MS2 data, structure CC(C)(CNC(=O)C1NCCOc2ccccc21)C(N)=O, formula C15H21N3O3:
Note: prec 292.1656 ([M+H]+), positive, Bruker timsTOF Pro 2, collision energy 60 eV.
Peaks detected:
mz,intensity
148.0765,100
131.0499,31
91.0556,29
103.0552,24
77.0399,18
121.0658,17
120.0454,14
133.0527,10
107.0499,8
93.0708,8
146.0605,7
120.0816,6
118.0661,6
130.0657,4
119.0501,4
106.0659,3
93.0343,2
Collision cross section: 167.4
